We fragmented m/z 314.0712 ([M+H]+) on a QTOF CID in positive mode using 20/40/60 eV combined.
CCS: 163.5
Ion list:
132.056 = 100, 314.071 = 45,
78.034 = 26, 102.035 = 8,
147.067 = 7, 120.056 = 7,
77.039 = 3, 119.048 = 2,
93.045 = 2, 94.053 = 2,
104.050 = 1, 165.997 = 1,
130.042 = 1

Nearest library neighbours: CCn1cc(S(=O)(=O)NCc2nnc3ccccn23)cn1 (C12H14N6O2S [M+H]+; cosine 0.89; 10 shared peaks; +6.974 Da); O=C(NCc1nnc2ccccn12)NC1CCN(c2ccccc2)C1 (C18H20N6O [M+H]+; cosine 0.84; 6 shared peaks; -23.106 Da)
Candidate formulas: C9H14F2N3O5P (0.0 ppm), C14H11N5O2S (+1.8 ppm), C9H17FN3O4PS (-7.1 ppm), C7H13F5N3O3P (+7.8 ppm), C13H16Cl2F3N (+8.7 ppm); 66 CHNOPSFCl formulas within 10 ppm
What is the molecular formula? C14H11N5O2S
Identify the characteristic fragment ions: 77.039 = phenyl
Write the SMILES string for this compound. N#Cc1ccccc1S(=O)(=O)NCc1nnc2ccccn12
